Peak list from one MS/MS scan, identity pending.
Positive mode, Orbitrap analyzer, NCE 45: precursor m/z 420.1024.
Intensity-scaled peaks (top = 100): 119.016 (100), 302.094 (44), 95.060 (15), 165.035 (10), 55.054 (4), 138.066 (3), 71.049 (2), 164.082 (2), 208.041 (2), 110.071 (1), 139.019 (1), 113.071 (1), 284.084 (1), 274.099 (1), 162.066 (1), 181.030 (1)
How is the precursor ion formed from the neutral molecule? [M+H]+. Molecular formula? C19H18FN3O5S. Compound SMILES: Cc1nn(C2CCS(=O)(=O)C2)c(C)c1NC(=O)c1cc(=O)c2ccc(F)cc2o1.
